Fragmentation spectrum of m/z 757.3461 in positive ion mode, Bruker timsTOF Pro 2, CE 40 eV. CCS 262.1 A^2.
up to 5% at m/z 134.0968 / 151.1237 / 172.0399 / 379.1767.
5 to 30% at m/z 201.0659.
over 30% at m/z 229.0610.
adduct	[2M+H]+
neutral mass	378.1692
formula	C21H22N4O3
fragments	379.1767 C21H23N4O3+; 229.0610 C12H9N2O3+; 201.0659 C11H9N2O2+; 151.1237 C9H15N2+; 134.0968 C9H12N+
smiles	Cn1cccc1C1CCCN1C(=O)CNC(=O)c1cnc2ccccc2c1O
